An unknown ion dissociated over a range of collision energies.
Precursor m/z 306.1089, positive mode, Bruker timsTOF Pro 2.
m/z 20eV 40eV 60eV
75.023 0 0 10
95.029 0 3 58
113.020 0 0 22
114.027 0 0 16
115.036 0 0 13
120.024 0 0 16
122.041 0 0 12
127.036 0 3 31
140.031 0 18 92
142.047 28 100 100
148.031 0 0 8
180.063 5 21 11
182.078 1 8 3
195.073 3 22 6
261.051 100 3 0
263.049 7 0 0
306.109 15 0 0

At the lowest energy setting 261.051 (C10H11F2N2O2S+) is the base peak; at the highest, 142.047 (C7H6F2N+) is.
{"adduct": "[M+H]+", "fragments": "261.051 C10H11F2N2O2S+, 195.073 C10H9F2N2+, 180.063 C10H8F2N+, 142.047 C7H6F2N+, 140.031 C7H4F2N+, 127.036 C7H5F2+, 122.041 C7H5FN+, 120.024 C7H3FN+", "formula": "C12H17F2N3O2S", "smiles": "CN(C)S(=O)(=O)NC1CCN(c2ccc(F)cc2F)C1"}
